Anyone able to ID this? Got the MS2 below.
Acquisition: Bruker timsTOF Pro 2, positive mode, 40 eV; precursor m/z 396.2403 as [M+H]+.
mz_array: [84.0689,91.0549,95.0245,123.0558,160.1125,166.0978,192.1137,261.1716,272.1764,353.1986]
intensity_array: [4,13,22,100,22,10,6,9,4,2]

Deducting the [M+H]+ adduct from the precursor gives 396.2403 - 1.0073 = 395.2330 Da.
Filtering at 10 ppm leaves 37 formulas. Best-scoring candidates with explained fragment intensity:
C22H29N5O2 +2.3 ppm, 100%
C17H30ClN9 +4.4 ppm, 100%
C17H27F2N9 -6.9 ppm, 100%
C20H28F3N5 +8.5 ppm, 100%
No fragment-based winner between C22H29N5O2 and C17H30ClN9; C22H29N5O2 is assigned (+2.3 ppm, RDBE 11).
Fragment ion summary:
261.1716 C14H21N4O+, loss of C8H9NO
192.1137 C10H14N3O+, loss of C12H16N2O
166.0978 C8H12N3O+, loss of C14H18N2O
160.1125 C11H14N+, loss of C11H16N4O2
123.0558 C6H7N2O+, loss of C16H23N3O
95.0245 C4H3N2O+, loss of C18H27N3O
91.0549 C7H7+, loss of C15H23N5O2; benzyl/tropylium
Bond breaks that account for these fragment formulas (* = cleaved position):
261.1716 *CCCC(*)N1CCN(C(=O)c2cnn(CC)c2)CC1
192.1137 *CCN(CC*)C(=O)c1cnn(CC)c1
123.0558 *C(=O)c1cnn(CC)c1
95.0245 *C(=O)c1cnn(*)c1
Identification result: 1-benzyl-3-[4-(1-ethyl-1H-pyrazole-4-carbonyl)piperazin-1-yl]piperidin-2-one (C22H29N5O2) with SMILES C1CN(C2CCCN(Cc3ccccc3)C2=O)CCN1C(=O)c1cnn(CC)c1.
